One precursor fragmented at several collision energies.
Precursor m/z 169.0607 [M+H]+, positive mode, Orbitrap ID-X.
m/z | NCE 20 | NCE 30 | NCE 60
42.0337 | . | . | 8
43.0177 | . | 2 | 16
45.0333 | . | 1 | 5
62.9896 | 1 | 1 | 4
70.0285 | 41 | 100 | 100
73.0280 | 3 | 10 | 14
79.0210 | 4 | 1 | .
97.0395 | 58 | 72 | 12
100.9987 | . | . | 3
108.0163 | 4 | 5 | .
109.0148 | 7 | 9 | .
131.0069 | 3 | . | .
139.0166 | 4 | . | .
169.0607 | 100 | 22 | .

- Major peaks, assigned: 97.0395 C4H5N2O+, 73.0280 C3H5O2+, 43.0177 C2H3O+
- Give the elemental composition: C7H8N2O3
- Structure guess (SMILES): O=C(O)CCn1cnccc1=O
